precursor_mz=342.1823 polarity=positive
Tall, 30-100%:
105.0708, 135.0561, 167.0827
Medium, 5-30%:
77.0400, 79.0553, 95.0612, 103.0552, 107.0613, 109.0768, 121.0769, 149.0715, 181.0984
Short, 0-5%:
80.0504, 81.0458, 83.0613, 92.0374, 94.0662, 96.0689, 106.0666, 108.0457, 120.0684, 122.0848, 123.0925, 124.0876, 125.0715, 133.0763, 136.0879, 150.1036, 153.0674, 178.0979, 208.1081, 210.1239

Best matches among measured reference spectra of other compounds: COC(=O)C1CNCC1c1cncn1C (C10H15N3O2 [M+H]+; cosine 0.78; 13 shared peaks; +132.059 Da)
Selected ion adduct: [M+H]+
Monoisotopic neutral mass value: 341.1739
Deduce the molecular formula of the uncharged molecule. C19H23N3O3
Are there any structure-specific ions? 77.0400 = phenyl
What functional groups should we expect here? ester; amide; methoxy; benzene ring; pyrrolidine; imidazole
What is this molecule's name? rac-methyl (3R,4R)-4-(1-methyl-1H-imidazol-5-yl)-1-[2-(4-methylphenyl)acetyl]pyrrolidine-3-carboxylate
Proposed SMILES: COC(=O)C1CN(C(=O)Cc2ccc(C)cc2)CC1c1cncn1C
Instrument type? Bruker timsTOF Pro 2
Energy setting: 60 eV
CCS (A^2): 180.1
